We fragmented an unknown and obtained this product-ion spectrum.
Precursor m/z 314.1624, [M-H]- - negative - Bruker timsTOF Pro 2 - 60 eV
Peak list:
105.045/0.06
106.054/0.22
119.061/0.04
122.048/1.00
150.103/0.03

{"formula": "C16H21N5O2", "smiles": "COc1ncc(C)cc1NC(=O)N1CCCCC1c1cn[nH]c1"}
